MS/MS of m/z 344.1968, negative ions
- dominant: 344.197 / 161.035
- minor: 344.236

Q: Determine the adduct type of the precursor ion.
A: [M-H]-
Q: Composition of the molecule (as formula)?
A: C19H27N3O3
Q: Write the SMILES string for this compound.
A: CCCCC(CC)CNC(=O)CCn1c(=O)[nH]c2ccccc2c1=O
Q: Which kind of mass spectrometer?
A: Orbitrap ID-X
Q: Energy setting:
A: NCE 20%
